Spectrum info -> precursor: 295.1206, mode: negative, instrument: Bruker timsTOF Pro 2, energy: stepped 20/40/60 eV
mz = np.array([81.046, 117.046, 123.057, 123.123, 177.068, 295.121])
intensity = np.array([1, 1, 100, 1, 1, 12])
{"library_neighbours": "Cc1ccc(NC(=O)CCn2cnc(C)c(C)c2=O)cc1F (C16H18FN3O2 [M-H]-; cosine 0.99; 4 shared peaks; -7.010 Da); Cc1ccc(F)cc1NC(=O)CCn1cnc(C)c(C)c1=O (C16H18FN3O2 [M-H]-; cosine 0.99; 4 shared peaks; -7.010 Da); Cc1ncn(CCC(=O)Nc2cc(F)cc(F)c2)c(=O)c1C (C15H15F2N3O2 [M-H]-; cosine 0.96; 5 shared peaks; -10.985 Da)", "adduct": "[M-H]-", "candidate_formulas": "C16H16N4O2 (+1.9 ppm), C11H16F4N4O (+6.3 ppm), C9H21N4O5P (+9.9 ppm); 29 CHNOPSFCl formulas within 10 ppm", "formula": "C16H16N4O2", "precursor_ion": "C16H15N4O2-", "fragments": "123.057 C6H7N2O-", "rdbe": "11", "smiles": "Cc1ncn(CCC(=O)Nc2cccc(C#N)c2)c(=O)c1C"}
